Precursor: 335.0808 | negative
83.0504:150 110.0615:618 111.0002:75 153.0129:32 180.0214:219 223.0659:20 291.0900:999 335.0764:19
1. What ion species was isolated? [M-H]-
2. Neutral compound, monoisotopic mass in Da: 336.0877
3. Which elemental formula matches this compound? C16H17ClN2O4
4. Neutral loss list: CO2 (carbon dioxide) to 291.0900
5. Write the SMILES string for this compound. O=C(c1ccc(Cl)cc1)N1CCN(C(=O)C2(C(=O)O)CC2)CC1
6. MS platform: Bruker timsTOF Pro 2
7. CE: stepped 20/40/60 eV
8. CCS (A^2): 190.9
